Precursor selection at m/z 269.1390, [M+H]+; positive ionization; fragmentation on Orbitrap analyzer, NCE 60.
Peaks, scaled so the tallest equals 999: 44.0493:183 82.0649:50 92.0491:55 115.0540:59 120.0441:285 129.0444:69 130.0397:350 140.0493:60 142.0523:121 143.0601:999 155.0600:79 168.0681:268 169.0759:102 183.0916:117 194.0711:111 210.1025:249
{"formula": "C15H16N4O", "smiles": "CC(=O)NC(C)c1cnn(-c2ccc(C#N)cc2)c1C"}
